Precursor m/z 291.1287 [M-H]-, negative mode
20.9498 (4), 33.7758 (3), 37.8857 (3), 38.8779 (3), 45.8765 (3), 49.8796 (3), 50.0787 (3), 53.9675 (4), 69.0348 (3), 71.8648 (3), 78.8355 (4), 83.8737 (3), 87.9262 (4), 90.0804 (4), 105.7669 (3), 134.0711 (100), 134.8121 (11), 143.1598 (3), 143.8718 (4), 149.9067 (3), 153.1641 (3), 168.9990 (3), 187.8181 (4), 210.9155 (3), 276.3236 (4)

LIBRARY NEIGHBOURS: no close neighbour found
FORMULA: C14H20N4OS
FRAGMENTS: 134.0711 C7H8N3-; 69.0348 C4H5O-
SMILES: CC1(CNC(=O)Nc2cnc(C3CC3)nc2)CCCS1
NAME: 1-(2-cyclopropylpyrimidin-5-yl)-3-[(2-methylthiolan-2-yl)methyl]urea
INSTRUMENT: Bruker timsTOF Pro 2
COLLISION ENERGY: 20 eV
CCS: 185.6
